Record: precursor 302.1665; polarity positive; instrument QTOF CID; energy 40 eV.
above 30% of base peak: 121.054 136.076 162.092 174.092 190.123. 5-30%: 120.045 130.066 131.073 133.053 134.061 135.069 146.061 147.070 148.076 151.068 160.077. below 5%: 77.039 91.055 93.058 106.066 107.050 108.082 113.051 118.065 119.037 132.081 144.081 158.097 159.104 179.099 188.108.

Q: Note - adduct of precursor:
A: [M+H]+
Q: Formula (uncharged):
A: C17H20FN3O
Q: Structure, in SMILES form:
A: COc1ccccc1N1CCC(Nc2ncccc2F)CC1
